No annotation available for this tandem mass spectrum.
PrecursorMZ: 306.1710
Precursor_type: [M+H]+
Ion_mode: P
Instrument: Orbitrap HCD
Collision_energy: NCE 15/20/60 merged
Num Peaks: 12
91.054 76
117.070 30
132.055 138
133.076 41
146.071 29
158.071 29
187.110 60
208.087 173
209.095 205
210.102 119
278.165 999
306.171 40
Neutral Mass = 305.1640
Fragments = 133.076 C8H9N2+
Formula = C18H19N5
Smiles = n1nc(-c2ccccc2)cn1-c1cccc(N2CCCCC2)n1
